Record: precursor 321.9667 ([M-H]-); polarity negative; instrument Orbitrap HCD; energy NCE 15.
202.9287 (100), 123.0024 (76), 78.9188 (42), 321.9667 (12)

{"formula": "C12H10BrN3OS", "precursor_ion": "C12H9BrN3OS-", "fragments": "202.9287 C5H4BrN2S-; 123.0024 C5H3N2S-; 78.9188 Br-", "smiles": "O=C(NN=Cc1ccc(Br)s1)Nc1ccccc1"}
